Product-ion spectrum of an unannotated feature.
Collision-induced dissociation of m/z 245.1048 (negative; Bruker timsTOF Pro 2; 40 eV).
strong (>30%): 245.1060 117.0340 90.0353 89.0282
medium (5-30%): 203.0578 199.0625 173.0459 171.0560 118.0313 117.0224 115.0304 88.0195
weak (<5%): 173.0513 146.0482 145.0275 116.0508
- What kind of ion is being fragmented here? [M-H]-
- Neutral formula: C12H14N4O2
- Anyone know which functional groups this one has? amide; benzene ring; morpholine
- Proposed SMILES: CC1COCCN1C(=O)c1ccc2[nH]nnc2c1
- Can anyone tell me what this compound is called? 5-(3-methylmorpholine-4-carbonyl)-1H-1,2,3-benzotriazole
